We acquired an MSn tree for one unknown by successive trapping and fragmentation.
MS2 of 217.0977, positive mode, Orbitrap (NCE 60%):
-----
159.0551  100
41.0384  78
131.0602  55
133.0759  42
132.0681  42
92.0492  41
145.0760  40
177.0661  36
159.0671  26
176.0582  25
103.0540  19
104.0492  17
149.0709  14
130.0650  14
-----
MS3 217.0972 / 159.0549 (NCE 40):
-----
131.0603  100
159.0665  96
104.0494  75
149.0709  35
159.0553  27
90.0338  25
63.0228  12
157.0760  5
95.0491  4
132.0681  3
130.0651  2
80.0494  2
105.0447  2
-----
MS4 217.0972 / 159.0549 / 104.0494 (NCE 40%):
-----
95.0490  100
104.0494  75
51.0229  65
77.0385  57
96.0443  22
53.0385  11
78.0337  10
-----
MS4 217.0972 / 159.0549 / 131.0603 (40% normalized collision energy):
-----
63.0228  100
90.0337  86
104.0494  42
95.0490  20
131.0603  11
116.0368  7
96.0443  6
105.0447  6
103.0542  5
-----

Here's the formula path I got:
C12H13N2O2+, minus C3H6O gives C9H7N2O+, minus C2HNO gives C7H6N+
C12H13N2O2+, minus C3H6O gives C9H7N2O+, minus CO gives C8H7N2+
Adduct: [M+H]+
Formula: C12H12N2O2
Smiles: Cc1nc2cc(C(=O)O)ccc2n1C1CC1
